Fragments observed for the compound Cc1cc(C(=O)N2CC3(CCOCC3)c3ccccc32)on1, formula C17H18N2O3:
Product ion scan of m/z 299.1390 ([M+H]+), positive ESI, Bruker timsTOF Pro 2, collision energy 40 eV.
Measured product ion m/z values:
m/z,Relative
82.029,91
97.065,7
110.024,100
130.066,20
132.044,9
142.067,7
143.073,12
144.081,47
156.081,16
157.088,8
158.096,11
168.081,9
170.061,7
170.097,14
253.097,13
Ion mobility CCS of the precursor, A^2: 169.1
